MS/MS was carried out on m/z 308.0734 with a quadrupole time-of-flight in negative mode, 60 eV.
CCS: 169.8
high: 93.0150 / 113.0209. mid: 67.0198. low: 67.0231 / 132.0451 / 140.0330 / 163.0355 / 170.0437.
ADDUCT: [M-H]-
FORMULA: C15H13F2NO4
SMILES: c1(F)ccc(CN(CCC(=O)O)C(=O)c2ccoc2)cc1F
